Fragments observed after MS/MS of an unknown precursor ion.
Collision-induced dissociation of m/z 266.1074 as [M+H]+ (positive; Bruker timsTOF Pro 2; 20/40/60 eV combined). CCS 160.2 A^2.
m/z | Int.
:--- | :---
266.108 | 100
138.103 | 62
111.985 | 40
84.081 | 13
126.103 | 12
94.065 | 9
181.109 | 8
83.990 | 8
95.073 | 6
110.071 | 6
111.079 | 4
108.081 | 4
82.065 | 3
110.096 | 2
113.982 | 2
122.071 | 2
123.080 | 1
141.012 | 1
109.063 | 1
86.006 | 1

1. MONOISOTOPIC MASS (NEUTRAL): 265.0997
2. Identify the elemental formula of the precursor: C11H16N5OS+
3. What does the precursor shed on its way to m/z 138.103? C4H4N2OS
4. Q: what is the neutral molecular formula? C11H15N5OS
5. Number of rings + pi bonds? 7
6. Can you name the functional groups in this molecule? amide; thiazole
7. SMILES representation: CC(C)c1nnc(CNC(=O)c2cscn2)n1C
